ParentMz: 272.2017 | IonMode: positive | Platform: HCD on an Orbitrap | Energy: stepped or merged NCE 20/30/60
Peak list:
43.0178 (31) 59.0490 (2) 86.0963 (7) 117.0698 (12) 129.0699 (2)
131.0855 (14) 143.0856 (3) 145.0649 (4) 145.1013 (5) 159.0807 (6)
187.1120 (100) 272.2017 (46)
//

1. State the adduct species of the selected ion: [M+H]+
2. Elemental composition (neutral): C18H25NO
3. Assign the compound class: Benzenoids > Tetralins
4. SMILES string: C1(=O)CCc2ccccc2C1(C)CCN1CCCCC1
5. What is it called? Nepinalone
